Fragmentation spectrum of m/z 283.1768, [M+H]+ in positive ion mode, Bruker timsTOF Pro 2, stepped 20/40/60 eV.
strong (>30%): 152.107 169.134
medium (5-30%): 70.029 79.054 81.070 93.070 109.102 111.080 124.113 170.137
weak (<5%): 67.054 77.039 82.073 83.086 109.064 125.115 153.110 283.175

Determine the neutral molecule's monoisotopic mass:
282.1692
Give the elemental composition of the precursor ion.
C13H23N4O3+
Determine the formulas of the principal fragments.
169.134 C9H17N2O+, 152.107 C9H14NO+, 124.113 C8H14N+
Annotation, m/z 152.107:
C9H14NO+
Going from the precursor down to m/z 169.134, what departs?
C4H6N2O2
Molecular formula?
C13H22N4O3
Rings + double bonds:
5
Functional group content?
amide, methoxy, secondary amine
Identify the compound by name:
2-({1-[3-(methoxymethyl)-1,2,4-oxadiazol-5-yl]ethyl}amino)cyclohexane-1-carboxamide
Q: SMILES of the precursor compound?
COCc1noc(C(C)NC2CCCCC2C(N)=O)n1
